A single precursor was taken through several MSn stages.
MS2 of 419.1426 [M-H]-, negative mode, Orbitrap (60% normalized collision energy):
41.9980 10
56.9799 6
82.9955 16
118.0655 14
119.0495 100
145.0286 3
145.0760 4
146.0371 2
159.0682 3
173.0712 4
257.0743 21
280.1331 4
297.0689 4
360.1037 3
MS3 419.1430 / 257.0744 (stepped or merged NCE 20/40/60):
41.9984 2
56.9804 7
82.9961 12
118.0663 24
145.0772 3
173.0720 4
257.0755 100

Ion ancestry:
C24H23N2O3S-, minus C10H10O2 gives C14H13N2OS-
Neutral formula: C24H24N2O3S
Assigned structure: COc1ccc(CCC(=O)Nc2ccc3c(c2)CN(C(=O)c2cccs2)CC3)cc1
